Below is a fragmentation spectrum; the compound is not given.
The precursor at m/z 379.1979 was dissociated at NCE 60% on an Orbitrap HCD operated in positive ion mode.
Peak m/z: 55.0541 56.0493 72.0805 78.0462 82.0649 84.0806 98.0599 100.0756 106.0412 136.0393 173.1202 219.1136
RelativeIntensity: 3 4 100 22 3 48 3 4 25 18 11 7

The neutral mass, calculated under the [M+H]+ assumption, is 379.1979 - 1.0073 = 378.1906 Da.
Within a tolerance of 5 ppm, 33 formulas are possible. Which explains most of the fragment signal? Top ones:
C18H26N4O5 +0.8 ppm, 100%
C16H28F2N4O2S +1.4 ppm, 97%
C12H27N8O4P +3.5 ppm, 97%
C11H23FN10O4 +4.9 ppm, 100%
Result: C18H26N4O5 (+0.8 ppm, RDBE 8). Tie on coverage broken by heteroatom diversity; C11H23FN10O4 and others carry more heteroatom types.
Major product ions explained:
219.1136 C12H15N2O2+, loss of C6H12N2O3
136.0393 C7H6NO2+, loss of C11H21N3O3
106.0412 C7H6O+, loss of C11H21N4O4
100.0756 C5H10NO+, loss of C13H17N3O4
84.0806 C5H10N+, loss of C13H17N3O5
82.0649 C5H8N+, loss of C13H19N3O5
78.0462 C6H6+, loss of C12H21N4O5
72.0805 C4H10N+, loss of C14H17N3O5
56.0493 C3H6N+, loss of C15H21N3O5
Which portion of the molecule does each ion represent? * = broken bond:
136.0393 *Cc1ccc([N+](=O)[O-])cc1
106.0412 *OCc1ccc(*)cc1
100.0756 *C(=O)N1CCCC1
84.0806 *CCCCC(*)N
Correct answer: N1(C(=O)C(N)CCCCNC(=O)OCc2ccc([N+](=O)[O-])cc2)CCCC1 with formula C18H26N4O5
State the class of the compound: Amino acids, peptides, and analogues
